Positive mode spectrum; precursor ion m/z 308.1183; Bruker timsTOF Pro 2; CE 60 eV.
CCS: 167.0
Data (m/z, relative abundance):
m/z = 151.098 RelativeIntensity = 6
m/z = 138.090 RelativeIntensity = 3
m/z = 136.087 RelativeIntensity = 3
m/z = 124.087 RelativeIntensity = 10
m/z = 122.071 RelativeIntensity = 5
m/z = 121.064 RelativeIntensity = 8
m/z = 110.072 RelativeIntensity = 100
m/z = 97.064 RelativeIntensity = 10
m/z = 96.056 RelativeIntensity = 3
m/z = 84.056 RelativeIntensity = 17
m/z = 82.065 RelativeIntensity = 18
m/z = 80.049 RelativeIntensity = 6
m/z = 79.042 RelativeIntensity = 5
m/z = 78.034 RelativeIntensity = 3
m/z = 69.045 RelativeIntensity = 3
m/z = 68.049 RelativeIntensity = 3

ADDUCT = [M+H]+
NEUTRAL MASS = 307.1103
FRAGMENTS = 110.072 C5H8N3+, 84.056 C3H6N3+, 82.065 C5H8N+
FORMULA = C13H17N5O2S
RDBE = 8
SMILES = Cc1nc(C2CCN(S(=O)(=O)c3cccnc3)CC2)n[nH]1
